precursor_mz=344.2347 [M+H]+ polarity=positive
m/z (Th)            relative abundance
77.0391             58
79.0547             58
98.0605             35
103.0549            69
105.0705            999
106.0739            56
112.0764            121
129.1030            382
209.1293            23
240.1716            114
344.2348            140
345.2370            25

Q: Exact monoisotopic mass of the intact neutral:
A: 343.2260
Q: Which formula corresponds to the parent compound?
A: C20H29N3O2
Q: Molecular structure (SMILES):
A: C(C1CCC1)N(C(=O)NC1CCC(=O)N(C)C1)C(C)c1ccccc1
Q: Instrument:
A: Bruker timsTOF Pro 2
Q: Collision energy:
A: stepped 20/40/60 eV
Q: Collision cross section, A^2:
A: 184.3
